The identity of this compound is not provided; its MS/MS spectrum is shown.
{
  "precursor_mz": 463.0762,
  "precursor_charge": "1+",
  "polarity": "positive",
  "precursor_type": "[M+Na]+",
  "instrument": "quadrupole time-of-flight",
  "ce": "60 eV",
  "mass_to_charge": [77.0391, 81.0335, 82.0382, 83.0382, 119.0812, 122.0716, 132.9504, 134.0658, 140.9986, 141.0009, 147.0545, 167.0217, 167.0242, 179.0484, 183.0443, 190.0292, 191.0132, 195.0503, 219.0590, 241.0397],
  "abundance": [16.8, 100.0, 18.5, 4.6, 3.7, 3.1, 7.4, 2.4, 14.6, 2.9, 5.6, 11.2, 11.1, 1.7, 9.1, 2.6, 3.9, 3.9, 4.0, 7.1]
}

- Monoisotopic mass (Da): 440.0864
- Which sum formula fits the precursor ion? C22H20N2NaO4S2+
- Major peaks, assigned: 219.0590 C11H11N2OS+, 167.0217 C8H4N2NaO+, 147.0545 C8H7N2O+, 81.0335 C5H5O+, 77.0391 C6H5+
- What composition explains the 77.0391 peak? C6H5+
- What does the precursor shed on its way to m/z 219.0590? C11H9NaO3S
- Which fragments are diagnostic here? 77.0391 = phenyl
- Elemental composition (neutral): C22H20N2O4S2
- Anyone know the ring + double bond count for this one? 14
- Substructure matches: thioether, benzene ring, furan, pyrimidine
- Molecular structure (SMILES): O=c1c2ccccc2nc(SCCCS(=O)(=O)c2ccccc2)n1Cc1ccco1
